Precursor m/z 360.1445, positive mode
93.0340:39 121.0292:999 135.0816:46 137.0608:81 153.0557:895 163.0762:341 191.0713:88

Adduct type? [M+H]+. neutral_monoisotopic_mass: 359.1369. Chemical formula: C19H21NO6. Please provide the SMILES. COC(=O)c1cc(CNC(=O)C2COc3cc(OC)ccc3C2)oc1C. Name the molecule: methyl 5-{[(7-methoxy-3,4-dihydro-2H-1-benzopyran-3-yl)formamido]methyl}-2-methylfuran-3-carboxylate. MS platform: Bruker timsTOF Pro 2. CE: 40 eV. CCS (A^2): 189.9.
